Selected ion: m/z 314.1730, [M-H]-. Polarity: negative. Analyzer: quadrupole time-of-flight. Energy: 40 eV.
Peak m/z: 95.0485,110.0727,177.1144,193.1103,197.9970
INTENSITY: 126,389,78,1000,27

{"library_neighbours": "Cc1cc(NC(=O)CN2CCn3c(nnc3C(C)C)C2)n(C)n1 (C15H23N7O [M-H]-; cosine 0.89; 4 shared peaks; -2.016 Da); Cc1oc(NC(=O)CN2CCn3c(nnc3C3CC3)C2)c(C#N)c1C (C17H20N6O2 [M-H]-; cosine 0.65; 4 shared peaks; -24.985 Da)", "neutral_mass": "315.1808", "candidate_formulas": "C15H21N7O (-1.5 ppm), C17H24F3NO (-2.3 ppm), C13H28F2NO3P (+8.9 ppm); 19 CHNOPSFCl formulas within 10 ppm", "formula": "C15H21N7O", "fragments": "193.1103 C9H13N4O-, 177.1144 C9H13N4-, 110.0727 C5H8N3-", "smiles": "C1(c2nnc3n2CCN(CC(=O)Nc2cc(C)nn2C)C3)CC1"}
